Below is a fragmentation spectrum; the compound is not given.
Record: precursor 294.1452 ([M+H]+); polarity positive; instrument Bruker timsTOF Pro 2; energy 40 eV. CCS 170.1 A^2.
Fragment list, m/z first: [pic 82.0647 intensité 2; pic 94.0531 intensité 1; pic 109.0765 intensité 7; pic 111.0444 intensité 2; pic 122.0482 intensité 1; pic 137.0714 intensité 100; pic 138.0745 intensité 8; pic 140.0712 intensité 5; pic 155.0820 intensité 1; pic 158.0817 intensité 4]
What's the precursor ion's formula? C14H20N3O4+. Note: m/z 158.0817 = C7H12NO3+. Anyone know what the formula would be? C14H19N3O4. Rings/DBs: 7. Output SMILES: CC(C)c1nc(C(=O)N2CC3COCC3(C(=O)O)C2)c[nH]1.
